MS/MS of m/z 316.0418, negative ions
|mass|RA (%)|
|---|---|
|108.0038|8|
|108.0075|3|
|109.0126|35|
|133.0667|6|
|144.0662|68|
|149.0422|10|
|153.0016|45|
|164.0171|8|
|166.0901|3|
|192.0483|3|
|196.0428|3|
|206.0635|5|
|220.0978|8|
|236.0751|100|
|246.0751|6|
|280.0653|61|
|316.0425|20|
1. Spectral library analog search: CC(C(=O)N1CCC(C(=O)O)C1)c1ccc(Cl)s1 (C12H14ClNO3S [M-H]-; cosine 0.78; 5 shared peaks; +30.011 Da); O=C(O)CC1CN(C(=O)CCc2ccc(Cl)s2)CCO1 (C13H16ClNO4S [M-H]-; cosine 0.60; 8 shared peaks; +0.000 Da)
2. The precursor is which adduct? [M-H]-
3. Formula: C13H16ClNO4S
4. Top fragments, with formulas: 280.0653 C13H14NO4S-; 236.0751 C12H14NO2S-; 164.0171 C8H6NOS-; 144.0662 C6H10NO3-; 109.0126 C6H5S-
5. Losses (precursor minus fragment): ClH (hydrogen chloride) to 280.0653
6. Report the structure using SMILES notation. c1(C(C)C(=O)N2CCOC(CC(=O)O)C2)ccc(Cl)s1
7. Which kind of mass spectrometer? Bruker timsTOF Pro 2
8. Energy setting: stepped 20/40/60 eV
9. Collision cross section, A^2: 171.9
